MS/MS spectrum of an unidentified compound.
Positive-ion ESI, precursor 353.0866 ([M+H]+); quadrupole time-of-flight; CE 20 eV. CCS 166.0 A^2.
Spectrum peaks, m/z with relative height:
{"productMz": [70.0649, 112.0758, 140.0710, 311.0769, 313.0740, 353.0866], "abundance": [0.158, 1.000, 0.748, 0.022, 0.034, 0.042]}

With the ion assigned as [M+H]+, the free molecule has mass 353.0866 - 1.0073 = 352.0793.
Elemental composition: C16H21BrN2O2, +1.9 ppm, RDBE 7.
Peak-by-peak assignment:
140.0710 C7H10NO2+, loss of C9H12BrN
112.0758 C6H10NO+, loss of C10H12BrNO
70.0649 C4H8N+, loss of C12H14BrNO2; pyrrolinium (proline/pyrrolidine immonium)
Fragmentation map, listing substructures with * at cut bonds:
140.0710 *C(=O)C1CCCN1C(C)=O
112.0758 *C1CCCN1C(C)=O
70.0649 *C1CCCN1*
Formula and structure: C16H21BrN2O2; O=C(NC(C)Cc1ccc(Br)cc1)C1CCCN1C(C)=O
